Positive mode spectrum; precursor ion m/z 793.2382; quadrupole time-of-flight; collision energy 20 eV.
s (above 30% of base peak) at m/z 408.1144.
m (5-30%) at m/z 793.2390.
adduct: [2M+Na]+
formula: C20H17F2N3O3
